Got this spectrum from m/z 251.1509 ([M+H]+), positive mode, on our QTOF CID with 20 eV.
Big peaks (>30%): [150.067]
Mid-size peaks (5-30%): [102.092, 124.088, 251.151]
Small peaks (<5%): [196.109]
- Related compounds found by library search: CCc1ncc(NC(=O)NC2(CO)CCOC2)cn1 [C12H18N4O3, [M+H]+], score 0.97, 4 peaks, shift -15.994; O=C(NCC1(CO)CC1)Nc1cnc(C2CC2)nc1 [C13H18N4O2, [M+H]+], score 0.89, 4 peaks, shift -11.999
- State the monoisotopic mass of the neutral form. 250.1430
- what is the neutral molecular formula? C12H18N4O2
- Exercise: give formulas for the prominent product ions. 150.067 C7H8N3O+, 124.088 C6H10N3+, 102.092 C5H12NO+
- Which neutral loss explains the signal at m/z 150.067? C5H11NO
- Top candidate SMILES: CCc1ncc(NC(=O)NC2(CO)CCC2)cn1
